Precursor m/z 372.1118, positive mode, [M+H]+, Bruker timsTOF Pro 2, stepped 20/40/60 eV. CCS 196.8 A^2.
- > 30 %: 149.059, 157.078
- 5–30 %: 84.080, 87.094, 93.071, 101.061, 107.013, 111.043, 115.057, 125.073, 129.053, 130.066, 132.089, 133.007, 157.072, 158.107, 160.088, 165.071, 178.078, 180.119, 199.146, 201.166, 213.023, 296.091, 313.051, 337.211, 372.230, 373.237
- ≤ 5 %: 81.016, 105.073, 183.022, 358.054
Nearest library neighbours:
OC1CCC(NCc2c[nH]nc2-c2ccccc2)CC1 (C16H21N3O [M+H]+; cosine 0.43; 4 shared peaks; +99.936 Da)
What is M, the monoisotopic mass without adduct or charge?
371.1039
Which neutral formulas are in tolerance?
C10H20F3NO10 (+1.6 ppm), C16H21NO7S (+1.8 ppm), C10H20ClFN7O3P (+2.0 ppm), C17H23ClNO4P (-2.2 ppm), C17H20ClF2N3S (+2.9 ppm); 113 CHNOPSFCl formulas within 10 ppm
Which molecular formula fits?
C16H21NO7S
What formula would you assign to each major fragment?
213.023 C9H9O4S+; 157.072 C7H11NO3+; 149.059 C9H9O2+; 111.043 C6H7O2+; 84.080 C5H10N+
Compute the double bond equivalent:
7
SMILES:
c1cc(S(=O)(=O)NCC2(C(=O)O)CCOCC2)cc2c1OCCCO2
